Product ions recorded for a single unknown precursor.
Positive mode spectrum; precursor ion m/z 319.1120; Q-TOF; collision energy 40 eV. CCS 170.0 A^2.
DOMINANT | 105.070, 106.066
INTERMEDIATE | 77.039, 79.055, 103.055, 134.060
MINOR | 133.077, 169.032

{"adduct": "[M+H]+", "formula": "C16H18N2O3S", "smiles": "c1(C)cc(C)ccc1S(=O)(=O)NC(C(N)=O)c1ccccc1"}
